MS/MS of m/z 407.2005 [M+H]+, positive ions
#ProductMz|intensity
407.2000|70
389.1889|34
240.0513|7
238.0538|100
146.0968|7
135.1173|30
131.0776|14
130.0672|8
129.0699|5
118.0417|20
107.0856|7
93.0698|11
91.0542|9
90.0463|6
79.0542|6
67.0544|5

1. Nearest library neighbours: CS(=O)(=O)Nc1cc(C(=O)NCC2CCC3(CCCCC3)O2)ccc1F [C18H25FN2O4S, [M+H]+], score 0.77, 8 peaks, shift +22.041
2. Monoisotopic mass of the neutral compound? 406.1926
3. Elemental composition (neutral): C21H30N2O4S
4. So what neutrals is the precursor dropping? H2O (water) to 389.1889
5. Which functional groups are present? amide, sulfonamide, benzene ring
6. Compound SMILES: Cc1ccc(S(=O)(=O)NC2CC2)cc1C(=O)NCC1CCC2(CCCCC2)O1
7. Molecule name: 5-(cyclopropylsulfamoyl)-2-methyl-N-({1-oxaspiro[4.5]decan-2-yl}methyl)benzamide
8. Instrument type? Bruker timsTOF Pro 2
9. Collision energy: stepped 20/40/60 eV
10. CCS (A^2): 206.3
